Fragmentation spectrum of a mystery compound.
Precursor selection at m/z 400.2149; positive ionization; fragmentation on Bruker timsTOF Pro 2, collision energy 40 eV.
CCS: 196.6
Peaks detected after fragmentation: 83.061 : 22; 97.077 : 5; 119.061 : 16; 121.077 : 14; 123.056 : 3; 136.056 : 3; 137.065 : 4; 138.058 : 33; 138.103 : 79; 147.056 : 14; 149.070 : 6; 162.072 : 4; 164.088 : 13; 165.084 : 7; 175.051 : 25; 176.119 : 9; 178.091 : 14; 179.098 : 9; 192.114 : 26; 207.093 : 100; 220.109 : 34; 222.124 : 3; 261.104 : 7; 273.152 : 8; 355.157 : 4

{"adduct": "[M+H]+", "formula": "C21H26FN5O2", "smiles": "CCN1C(=O)CC(C(=O)N2CCN(c3cccc(F)c3)CC2)C1c1nccn1C"}
